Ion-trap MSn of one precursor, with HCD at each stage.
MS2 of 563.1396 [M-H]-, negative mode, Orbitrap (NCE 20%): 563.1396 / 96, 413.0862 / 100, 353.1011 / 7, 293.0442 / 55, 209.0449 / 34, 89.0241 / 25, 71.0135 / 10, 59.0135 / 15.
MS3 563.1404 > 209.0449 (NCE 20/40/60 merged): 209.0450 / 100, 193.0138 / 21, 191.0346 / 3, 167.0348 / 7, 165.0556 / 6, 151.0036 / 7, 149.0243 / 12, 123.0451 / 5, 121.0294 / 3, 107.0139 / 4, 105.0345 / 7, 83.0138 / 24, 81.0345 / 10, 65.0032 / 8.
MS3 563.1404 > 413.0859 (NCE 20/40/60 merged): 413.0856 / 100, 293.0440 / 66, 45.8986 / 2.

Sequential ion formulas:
C26H27O14- -(C5H10O5)-> C21H17O9-
Q: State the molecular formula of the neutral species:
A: C26H28O14
Q: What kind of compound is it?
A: Phenylpropanoids and polyketides > Flavonoids > Flavonoid glycosides
Q: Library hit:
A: Isovitexin 2''-O-arabinoside
Q: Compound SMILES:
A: O=c1cc(-c2ccc(O)cc2)oc2cc(O)c(C3OC(CO)C(O)C(O)C3OC3OCC(O)C(O)C3O)c(O)c12
